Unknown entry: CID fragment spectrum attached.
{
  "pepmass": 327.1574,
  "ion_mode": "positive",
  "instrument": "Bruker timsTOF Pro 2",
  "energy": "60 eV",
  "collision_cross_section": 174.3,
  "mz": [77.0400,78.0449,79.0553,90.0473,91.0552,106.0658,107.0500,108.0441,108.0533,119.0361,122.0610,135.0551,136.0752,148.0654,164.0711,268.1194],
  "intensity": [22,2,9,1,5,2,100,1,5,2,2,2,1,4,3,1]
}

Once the [M+H]+ adduct is accounted for, M = 327.1574 - 1.0073 = 326.1501 Da.
47 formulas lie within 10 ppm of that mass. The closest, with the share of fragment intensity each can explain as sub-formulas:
C13H19FN6O3 -0.4 ppm, 100%
C14H23N4O3P -2.0 ppm, 100%
C16H18N6O2 +3.1 ppm, 98%
C15H22N2O6 +7.2 ppm, 98%
C13H22N6O2S -7.3 ppm, 100%
No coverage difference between C16H18N6O2 and C13H19FN6O3 was observed; formula = C16H18N6O2 (+3.1 ppm, RDBE 11).
Explained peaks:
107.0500 C7H7O+, loss of C9H12N6O
91.0552 C7H7+, loss of C9H12N6O2; benzyl/tropylium
79.0553 C6H7+, loss of C10H12N6O2
77.0400 C6H5+, loss of C10H14N6O2; phenyl
Substructure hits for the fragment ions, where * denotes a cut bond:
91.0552 *Cc1cccc(*)c1
79.0553 *c1cccc(*)c1
77.0400 *c1cccc(*)c1
The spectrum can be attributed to 2-(3-{[(9-ethyl-9H-purin-6-yl)amino]methyl}phenoxy)acetamide, C16H18N6O2, CCn1cnc2c(NCc3cccc(OCC(N)=O)c3)ncnc21.
